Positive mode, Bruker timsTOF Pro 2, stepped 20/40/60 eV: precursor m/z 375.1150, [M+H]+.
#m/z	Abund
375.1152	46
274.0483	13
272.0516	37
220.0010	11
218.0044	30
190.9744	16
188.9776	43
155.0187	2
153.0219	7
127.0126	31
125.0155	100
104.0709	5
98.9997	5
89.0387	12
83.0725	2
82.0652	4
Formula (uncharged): C16H23ClN2O4S
Best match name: 2-{[1-(2-chloro-3-methylbenzenesulfonyl)piperidin-4-yl](ethyl)amino}acetic acid
Predicted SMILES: CCN(CC(=O)O)C1CCN(S(=O)(=O)c2cccc(C)c2Cl)CC1
